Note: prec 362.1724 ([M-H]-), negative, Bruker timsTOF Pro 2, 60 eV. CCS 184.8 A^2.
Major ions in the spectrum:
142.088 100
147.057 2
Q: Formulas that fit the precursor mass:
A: C18H25N3O5 (+0.7 ppm), C13H26ClF4N5 (-4.4 ppm), C10H26FN5O8 (+8.6 ppm); 54 CHNOPSFCl formulas within 10 ppm
Q: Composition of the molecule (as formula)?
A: C18H25N3O5
Q: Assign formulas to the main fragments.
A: 142.088 C7H12NO2-
Q: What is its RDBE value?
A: 8
Q: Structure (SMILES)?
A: COCC(=O)Nc1cccc(CNC(=O)N2CCC(C(=O)O)C(C)C2)c1
